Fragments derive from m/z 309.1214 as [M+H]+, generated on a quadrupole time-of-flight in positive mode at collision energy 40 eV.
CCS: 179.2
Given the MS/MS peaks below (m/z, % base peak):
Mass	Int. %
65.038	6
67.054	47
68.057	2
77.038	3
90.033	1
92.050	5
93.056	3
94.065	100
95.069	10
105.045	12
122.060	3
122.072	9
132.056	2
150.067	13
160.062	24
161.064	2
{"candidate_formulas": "C8H17ClF4N6 (+0.6 ppm), C14H12N8O (+2.3 ppm), C9H12F4N8 (+6.6 ppm), C8H17ClN8O3 (+9.4 ppm); 43 CHNOPSFCl formulas within 10 ppm", "formula": "C14H12N8O", "fragments": "160.062 C7H6N5+; 122.072 C6H8N3+; 105.045 C6H5N2+; 77.038 C6H5+", "smiles": "c1cc2[nH]nnc2cc1-c1noc(C2CCCc3[nH]nnc32)n1"}
